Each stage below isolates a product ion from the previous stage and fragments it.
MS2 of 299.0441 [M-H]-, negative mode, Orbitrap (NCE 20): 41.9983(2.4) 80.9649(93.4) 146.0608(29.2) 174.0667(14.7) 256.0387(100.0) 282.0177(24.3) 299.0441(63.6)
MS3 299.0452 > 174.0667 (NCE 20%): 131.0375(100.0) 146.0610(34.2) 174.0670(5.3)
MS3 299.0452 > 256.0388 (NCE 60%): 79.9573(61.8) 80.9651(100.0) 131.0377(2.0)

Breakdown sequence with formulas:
C10H11N4O5S- -(CH3NO4S)-> C9H8N3O-
C10H11N4O5S- -(CHNO)-> C9H10N3O4S-
Formula: C10H12N4O5S
Class: Indoles and derivatives
Smiles: CN1c2cc(O)c(N=NC(N)=O)cc2CC1S(=O)(=O)O
Name: Carbazochrome sulfonic acid
